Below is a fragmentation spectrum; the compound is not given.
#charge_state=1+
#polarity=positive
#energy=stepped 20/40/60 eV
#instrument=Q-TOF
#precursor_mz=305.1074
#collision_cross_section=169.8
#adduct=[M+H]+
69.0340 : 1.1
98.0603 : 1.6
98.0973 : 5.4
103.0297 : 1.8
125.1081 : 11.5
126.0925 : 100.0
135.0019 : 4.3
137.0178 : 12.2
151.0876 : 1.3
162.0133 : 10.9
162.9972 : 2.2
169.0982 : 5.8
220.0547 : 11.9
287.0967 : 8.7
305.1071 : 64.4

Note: [M+H]+ assumed; M = 305.1074 - 1.0073 = 304.1001 Da.
Tolerance 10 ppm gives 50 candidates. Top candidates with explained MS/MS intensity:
C14H16N4O2S +2.4 ppm, 100%
C13H18ClFN2O3 +3.7 ppm, 99%
C7H19ClFN6O2P +7.1 ppm, 92%
Fragment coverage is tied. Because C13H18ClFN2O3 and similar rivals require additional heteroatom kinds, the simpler C14H16N4O2S is chosen (+2.4 ppm; RDBE 9).
Which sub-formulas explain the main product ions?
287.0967 C14H15N4OS+, loss of water (H2O)
220.0547 C10H10N3OS+, loss of C4H7NO
169.0982 C8H13N2O2+, loss of C6H4N2S
162.0133 C7H4N3S+, loss of C7H13NO2
137.0178 C6H5N2S+, loss of C8H12N2O2
135.0019 C6H3N2S+, loss of C8H14N2O2
126.0925 C7H12NO+, loss of C7H5N3OS
125.1081 C7H13N2+, loss of C7H4N2O2S
98.0973 C6H12N+, loss of C8H5N3O2S
Likely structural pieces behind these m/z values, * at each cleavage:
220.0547 *CC(C)NC(=O)c1nc2cccnc2s1
169.0982 *C(=O)NC(C)CN1CCCC1=O
137.0178 *c1nc2cccnc2s1
135.0019 *c1nc2cccnc2s1
Structure: C(=O)(NC(C)CN1CCCC1=O)c1nc2cccnc2s1 (C14H16N4O2S).
